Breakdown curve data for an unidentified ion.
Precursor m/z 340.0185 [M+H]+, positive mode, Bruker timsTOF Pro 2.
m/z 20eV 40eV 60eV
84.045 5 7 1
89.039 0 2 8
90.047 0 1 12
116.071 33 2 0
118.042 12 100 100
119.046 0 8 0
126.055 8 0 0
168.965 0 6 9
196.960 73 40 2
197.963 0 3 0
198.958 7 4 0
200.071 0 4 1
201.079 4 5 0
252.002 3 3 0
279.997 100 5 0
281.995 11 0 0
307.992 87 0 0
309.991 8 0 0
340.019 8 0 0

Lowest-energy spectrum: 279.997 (C12H11BrNO2+) on top. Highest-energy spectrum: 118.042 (C8H6O+) on top.
Give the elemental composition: C14H14BrNO4. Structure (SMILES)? COC(=O)C1(NC(=O)C2COc3ccc(Br)cc32)CC1.
